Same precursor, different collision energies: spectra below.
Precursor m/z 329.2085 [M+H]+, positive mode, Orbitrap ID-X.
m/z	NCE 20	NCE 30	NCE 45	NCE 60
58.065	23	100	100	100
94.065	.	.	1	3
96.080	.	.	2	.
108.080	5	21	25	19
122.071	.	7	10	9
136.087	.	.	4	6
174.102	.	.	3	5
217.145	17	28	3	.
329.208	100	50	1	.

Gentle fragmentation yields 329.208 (C17H25N6O+) as the main ion, while stronger fragmentation makes 58.065 (C3H8N+) the main ion.
Question: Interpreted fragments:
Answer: 217.145 C12H17N4+, 122.071 C6H8N3+, 108.080 C7H10N+, 58.065 C3H8N+
Question: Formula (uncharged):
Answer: C17H24N6O
Question: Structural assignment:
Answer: Cc1ccc(N2CC3CN(Cc4nc(C(C)C)no4)CC3C2)nn1
